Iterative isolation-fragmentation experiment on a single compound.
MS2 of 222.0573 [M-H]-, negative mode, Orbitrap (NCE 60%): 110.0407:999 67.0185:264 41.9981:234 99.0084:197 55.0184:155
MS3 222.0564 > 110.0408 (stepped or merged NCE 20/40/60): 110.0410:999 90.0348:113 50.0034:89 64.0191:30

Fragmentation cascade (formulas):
C11H9FNO3- -(C5H4O3)-> C6H5FN-
Formula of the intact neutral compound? C11H10FNO3. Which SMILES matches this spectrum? O=C(O)C1CC(=O)N(c2ccc(F)cc2)C1.
